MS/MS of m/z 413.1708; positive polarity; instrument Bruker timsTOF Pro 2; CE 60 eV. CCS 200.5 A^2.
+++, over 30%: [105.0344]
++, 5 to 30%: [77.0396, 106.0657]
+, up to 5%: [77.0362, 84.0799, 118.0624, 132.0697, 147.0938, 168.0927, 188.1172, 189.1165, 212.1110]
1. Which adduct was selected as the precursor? [M+Na]+
2. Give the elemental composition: C21H22N6O2
3. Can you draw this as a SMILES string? CC1(C(=O)NCc2nnnn2-c2ccccc2)CCCN1C(=O)c1ccccc1
